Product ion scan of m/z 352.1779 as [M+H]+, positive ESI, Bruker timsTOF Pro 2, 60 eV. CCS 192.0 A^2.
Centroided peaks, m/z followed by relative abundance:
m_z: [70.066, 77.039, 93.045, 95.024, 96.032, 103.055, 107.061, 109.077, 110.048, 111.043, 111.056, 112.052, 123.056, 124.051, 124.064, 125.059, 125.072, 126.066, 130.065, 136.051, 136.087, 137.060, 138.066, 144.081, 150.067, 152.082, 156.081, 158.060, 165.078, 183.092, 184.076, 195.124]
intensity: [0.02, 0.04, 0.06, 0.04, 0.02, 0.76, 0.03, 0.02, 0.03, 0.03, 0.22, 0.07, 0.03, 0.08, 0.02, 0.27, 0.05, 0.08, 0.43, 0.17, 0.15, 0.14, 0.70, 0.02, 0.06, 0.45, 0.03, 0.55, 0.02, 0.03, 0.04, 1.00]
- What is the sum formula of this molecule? C19H21N5O2
- SMILES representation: COc1cc(N2CCN(C(=O)c3cc4ccc(C)cc4[nH]3)CC2)ncn1
